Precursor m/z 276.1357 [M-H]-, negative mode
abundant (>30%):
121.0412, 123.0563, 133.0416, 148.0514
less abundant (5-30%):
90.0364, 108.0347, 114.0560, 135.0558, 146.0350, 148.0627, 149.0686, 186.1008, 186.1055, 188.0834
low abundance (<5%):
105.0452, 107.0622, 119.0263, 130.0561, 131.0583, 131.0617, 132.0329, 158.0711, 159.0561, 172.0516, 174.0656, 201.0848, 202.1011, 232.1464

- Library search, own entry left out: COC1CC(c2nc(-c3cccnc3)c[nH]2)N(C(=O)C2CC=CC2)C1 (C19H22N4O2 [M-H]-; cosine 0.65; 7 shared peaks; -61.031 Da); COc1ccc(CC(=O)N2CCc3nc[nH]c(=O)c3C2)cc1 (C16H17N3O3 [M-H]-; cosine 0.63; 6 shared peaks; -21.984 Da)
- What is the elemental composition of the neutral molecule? C14H19N3O3
- Please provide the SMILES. CCOc1ncnc2c1CN(C(C(=O)O)C1CC1)CC2
- Instrument: Bruker timsTOF Pro 2
- CE: 40 eV
- Collision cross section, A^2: 171.2
